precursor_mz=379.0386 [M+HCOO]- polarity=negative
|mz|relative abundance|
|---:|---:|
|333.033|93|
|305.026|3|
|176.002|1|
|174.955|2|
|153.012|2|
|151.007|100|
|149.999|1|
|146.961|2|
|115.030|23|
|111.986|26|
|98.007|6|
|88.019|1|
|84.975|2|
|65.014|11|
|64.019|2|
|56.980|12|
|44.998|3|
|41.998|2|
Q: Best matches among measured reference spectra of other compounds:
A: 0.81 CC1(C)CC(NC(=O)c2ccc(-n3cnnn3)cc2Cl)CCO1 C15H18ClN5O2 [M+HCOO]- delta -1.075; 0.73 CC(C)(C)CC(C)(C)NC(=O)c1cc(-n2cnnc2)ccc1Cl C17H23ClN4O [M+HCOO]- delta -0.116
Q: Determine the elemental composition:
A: C13H11ClN6OS
Q: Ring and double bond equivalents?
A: 11
Q: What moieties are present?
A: amide; benzene ring; thiazole; aryl chloride
Q: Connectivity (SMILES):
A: c1c(-n2cnnn2)ccc(C(=O)NCc2cnc(C)s2)c1Cl
Q: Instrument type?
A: Orbitrap ID-X, MSn scans merged into one pseudo-MS2
Q: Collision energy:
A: merged NCE 15/20/40/60
